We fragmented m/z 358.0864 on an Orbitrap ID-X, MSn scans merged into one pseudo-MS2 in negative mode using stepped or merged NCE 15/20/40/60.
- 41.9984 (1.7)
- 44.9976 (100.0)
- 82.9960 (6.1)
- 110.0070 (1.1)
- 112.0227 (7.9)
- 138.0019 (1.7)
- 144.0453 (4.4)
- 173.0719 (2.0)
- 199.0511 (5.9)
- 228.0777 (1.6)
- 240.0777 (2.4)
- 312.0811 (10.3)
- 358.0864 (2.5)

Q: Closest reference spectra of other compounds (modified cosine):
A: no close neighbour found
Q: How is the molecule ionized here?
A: [M+HCOO]-
Q: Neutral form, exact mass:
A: 313.0885
Q: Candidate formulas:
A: C15H17ClFNO3 (+0.3 ppm), C16H15N3O2S (-1.0 ppm), C10H14F3N3O5 (-1.1 ppm), C10H17ClF5NO2 (+4.5 ppm); 27 CHNOPSFCl formulas within 5 ppm
Q: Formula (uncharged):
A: C16H15N3O2S
Q: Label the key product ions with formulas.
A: 312.0811 C16H14N3O2S-, 199.0511 C11H7N2O2-, 144.0453 C9H6NO-, 112.0227 C5H6NS-, 82.9960 C4H3S-
Q: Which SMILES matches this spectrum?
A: O=C(NCc1ccnc(-c2ccco2)c1)NCc1cccs1
